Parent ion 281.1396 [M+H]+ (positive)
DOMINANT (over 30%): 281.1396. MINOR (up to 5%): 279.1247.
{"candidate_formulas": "C16H16N4O (-0.3 ppm), C12H21FO6 (+0.4 ppm), C13H17FN4O2 (-4.4 ppm); 10 CHNOPSFCl formulas within 5 ppm", "formula": "C16H16N4O", "rdbe": "11", "smiles": "Cc1nn2c(nc(N3CCCC3)c3ccccc32)c1C=O", "instrument": "Orbitrap ID-X", "collision_energy": "NCE 20%"}
